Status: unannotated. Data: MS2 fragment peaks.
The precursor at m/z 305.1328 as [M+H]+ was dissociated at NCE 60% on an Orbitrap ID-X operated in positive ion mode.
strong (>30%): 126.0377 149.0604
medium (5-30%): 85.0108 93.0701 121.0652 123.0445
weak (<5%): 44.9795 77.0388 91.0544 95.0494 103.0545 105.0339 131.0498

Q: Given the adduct [M+H]+, what is the neutral mass? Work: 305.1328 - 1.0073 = 304.1255 Da.
Got 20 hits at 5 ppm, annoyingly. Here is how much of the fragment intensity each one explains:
C13H21FN2O3S -0.6 ppm, 98%
C14H25O3PS -2.2 ppm, 79%
C16H20N2O2S +3.2 ppm, 100%
Fragment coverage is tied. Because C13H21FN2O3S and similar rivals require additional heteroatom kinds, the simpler C16H20N2O2S is chosen (+3.2 ppm; RDBE 8).
Peak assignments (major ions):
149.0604 C9H9O2+, loss of C7H12N2S
126.0377 C6H8NS+, loss of C10H13NO2
123.0445 C7H7O2+, loss of C9H14N2S
121.0652 C8H9O+, loss of C8H12N2OS
93.0701 C7H9+, loss of C9H12N2O2S
Suggested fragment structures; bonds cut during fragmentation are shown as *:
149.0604 *Cc1ccc2c(c1)OCCO2
126.0377 *Cc1sc(C)nc1C
The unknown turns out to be [(2,3-dihydro-1,4-benzodioxin-6-yl)methyl][(2,4-dimethyl-1,3-thiazol-5-yl)methyl]methylamine; its formula is C16H20N2O2S and its SMILES is Cc1nc(C)c(CN(C)Cc2ccc3c(c2)OCCO3)s1.
